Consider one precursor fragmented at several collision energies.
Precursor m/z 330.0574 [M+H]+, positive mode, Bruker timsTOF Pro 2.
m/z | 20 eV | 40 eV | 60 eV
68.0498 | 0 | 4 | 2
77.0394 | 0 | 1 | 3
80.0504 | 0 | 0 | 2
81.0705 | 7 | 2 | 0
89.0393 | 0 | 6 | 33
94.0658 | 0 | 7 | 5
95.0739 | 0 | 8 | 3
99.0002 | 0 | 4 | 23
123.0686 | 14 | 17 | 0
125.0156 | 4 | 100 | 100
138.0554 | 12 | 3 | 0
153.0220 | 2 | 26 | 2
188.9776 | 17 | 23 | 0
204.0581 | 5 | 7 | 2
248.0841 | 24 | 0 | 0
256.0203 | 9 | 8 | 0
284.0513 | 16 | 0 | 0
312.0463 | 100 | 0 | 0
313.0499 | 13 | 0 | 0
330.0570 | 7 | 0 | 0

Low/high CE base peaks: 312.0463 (C14H15ClNO3S+) / 125.0156 (C7H6Cl+).
Interpreted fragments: 312.0463 C14H15ClNO3S+; 284.0513 C13H15ClNO2S+; 188.9776 C7H6ClO2S+; 138.0554 C7H8NO2+; 125.0156 C7H6Cl+; 123.0686 C7H9NO+; 89.0393 C7H5+. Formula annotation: C14H16ClNO4S. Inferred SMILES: Cc1ccc(Cl)c(S(=O)(=O)N2C3CCC2C(C(=O)O)C3)c1.
